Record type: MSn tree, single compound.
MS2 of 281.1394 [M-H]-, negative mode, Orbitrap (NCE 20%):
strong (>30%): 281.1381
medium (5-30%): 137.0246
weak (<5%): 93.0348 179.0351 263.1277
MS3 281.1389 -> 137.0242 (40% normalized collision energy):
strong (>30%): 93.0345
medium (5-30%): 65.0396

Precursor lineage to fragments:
C15H21O5- -(C8H16O2)-> C7H5O3-
- Composition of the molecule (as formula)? C15H22O5
- Structural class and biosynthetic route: Terpenoids; Sesquiterpenoids; Bisabolane sesquiterpenoids
- What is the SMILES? c1cc(C(C)(O)CCCC(C)CO)c(O)cc1C(=O)O
- Library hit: 12-Hydroxysydonic acid
